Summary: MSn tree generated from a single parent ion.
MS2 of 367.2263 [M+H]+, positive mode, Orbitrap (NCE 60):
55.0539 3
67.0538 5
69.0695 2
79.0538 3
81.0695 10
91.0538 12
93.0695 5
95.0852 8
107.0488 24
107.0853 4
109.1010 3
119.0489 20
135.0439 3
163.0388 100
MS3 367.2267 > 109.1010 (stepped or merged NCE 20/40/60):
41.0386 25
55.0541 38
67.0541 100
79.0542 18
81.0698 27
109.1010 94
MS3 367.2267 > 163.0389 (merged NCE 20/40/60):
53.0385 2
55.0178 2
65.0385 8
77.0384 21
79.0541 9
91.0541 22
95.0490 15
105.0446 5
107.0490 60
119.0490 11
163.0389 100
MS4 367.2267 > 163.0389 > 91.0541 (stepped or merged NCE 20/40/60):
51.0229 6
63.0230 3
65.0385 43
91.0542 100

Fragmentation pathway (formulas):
C24H31O3+ -(C16H18O3)-> C8H13+
C24H31O3+ -(C15H24)-> C9H7O3+
Which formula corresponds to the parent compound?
C24H30O3
Inferred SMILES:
CC(C)=CCCC(C)=CCCC(C)=CCOc1ccc2ccc(=O)oc2c1
Can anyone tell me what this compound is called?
Umbelliprenin
